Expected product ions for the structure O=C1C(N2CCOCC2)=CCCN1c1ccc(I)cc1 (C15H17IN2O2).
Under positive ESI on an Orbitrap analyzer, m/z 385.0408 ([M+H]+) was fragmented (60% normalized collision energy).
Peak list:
strong (>30%): 171.0916 [C11H11N2+] 82.0649 [C5H8N+] 186.1151 [C12H14N2+]
medium (5-30%): 313.0199 [C12H14IN2+] 231.9618 [C7H7IN+] 105.0570 [C7H7N+] 94.0648 [C6H8N+] 110.0598 [C6H8NO+] 96.0805 [C6H10N+] 55.0541 [C4H7+] 67.0414 [C4H5N+] 341.0146 [C13H14IN2O+]
